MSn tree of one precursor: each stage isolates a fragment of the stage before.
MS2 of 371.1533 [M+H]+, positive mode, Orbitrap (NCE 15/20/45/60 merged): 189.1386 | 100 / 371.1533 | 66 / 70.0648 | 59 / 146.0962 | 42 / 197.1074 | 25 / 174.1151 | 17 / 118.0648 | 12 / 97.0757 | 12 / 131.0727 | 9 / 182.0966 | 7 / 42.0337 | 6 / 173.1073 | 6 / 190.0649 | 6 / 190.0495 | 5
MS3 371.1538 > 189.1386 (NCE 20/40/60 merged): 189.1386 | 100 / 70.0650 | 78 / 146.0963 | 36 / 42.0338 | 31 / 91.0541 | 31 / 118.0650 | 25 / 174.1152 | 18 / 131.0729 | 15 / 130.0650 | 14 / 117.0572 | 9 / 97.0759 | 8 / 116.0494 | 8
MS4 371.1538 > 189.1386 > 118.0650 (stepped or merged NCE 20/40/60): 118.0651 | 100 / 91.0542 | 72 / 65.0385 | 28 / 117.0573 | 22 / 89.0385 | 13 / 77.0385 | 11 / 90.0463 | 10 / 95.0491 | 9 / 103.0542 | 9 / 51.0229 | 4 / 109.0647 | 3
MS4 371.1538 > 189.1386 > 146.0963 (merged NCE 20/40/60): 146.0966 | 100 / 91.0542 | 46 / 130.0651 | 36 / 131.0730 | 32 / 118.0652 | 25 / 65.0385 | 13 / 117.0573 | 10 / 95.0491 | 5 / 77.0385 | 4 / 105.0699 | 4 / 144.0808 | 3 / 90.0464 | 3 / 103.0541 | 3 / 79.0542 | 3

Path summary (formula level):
C19H23N4O2S+ -(C7H6N2O2S)-> C12H17N2+ -(C4H9N)-> C8H8N+
C19H23N4O2S+ -(C7H6N2O2S)-> C12H17N2+ -(C2H5N)-> C10H12N+
1. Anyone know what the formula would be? C19H22N4O2S
2. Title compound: 3-{[4-(2-methylphenyl)piperazin-1-yl]methyl}-2H-1lambda6,2,4-benzothiadiazine-1,1-dione
3. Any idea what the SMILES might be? Cc1ccccc1N1CCN(CC2=NS(=O)(=O)c3ccccc3N2)CC1
